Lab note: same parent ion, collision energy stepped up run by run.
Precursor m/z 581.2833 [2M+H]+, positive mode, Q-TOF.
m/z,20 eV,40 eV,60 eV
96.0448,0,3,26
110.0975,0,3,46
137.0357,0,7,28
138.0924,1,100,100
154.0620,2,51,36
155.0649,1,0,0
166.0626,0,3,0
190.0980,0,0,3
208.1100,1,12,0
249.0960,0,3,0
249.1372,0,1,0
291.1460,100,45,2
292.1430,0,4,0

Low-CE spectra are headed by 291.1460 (C14H19N4O3+); high-CE spectra are headed by 138.0924 (C8H12NO+).
Q: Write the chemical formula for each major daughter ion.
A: 291.1460 C14H19N4O3+; 154.0620 C6H8N3O2+; 138.0924 C8H12NO+; 137.0357 C6H5N2O2+; 110.0975 C7H12N+; 96.0448 C5H6NO+
Q: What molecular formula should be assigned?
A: C14H18N4O3
Q: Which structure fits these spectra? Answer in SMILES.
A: COc1cnc(C(=O)NC2CC(=O)N(C3CC3C)C2)nc1
